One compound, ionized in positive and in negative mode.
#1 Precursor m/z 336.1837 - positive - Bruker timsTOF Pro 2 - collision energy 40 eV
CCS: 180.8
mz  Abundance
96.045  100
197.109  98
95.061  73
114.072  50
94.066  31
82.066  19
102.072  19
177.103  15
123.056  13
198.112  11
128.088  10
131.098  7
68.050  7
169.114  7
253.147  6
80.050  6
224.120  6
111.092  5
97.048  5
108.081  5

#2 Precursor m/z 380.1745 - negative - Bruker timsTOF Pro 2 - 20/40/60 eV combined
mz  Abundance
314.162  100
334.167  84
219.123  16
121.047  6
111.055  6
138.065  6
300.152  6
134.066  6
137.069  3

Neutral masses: 335.1764 from 336.1837 as [M+H]+, 335.1763 from 380.1745 as [M+HCOO]-.
Question: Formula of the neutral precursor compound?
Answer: C16H22FN5O2
Question: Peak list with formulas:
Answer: from the [M+HCOO]- precursor, 334.167 C16H21FN5O2-; 314.162 C16H20N5O2-; 111.055 C5H7N2O-
Question: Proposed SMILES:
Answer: Cc1cc(CN2CC(F)CC2CNC(=O)Cc2cnn(C)c2)on1
